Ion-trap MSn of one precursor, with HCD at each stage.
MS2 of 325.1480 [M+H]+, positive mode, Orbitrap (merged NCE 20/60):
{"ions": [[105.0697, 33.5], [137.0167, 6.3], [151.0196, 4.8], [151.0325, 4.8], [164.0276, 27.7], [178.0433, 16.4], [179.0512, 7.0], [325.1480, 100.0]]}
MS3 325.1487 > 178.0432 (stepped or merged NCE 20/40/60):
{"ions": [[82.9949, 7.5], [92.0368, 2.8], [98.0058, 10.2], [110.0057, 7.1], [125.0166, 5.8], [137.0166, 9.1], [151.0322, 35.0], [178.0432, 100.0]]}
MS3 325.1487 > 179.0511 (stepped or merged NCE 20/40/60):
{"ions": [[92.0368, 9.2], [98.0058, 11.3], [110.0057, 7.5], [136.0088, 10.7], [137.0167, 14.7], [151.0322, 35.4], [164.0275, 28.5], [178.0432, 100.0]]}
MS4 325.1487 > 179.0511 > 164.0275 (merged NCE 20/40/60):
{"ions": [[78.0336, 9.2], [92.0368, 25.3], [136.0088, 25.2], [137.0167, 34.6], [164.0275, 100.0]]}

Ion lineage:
C18H21N4S+ -(C10H13N)-> C8H8N3S+
C18H21N4S+ -(C10H12N)-> C8H9N3S+ -(CH3)-> C7H6N3S+
- Molecular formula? C18H20N4S
- Structure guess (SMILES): c1ccc(CCN2CCN(c3nc4cnccc4s3)CC2)cc1
